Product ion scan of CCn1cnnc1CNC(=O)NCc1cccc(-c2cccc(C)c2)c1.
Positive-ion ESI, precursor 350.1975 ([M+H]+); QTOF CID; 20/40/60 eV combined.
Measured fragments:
**above 30% of base peak** 98.071 / 110.072 / 127.098 / 153.078
**5-30%** 70.040 / 82.040 / 181.102 / 350.198
CCS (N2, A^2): 183.9
